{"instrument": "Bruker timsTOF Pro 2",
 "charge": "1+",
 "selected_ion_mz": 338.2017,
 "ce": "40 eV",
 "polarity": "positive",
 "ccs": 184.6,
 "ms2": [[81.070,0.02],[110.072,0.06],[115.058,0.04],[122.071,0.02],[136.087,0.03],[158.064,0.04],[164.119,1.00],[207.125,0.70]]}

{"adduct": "[M+H]+", "formula": "C16H27N5OS", "smiles": "CC1CN(C(=O)NC(c2nnc3n2CCC3)C(C)C)CC(C)S1"}
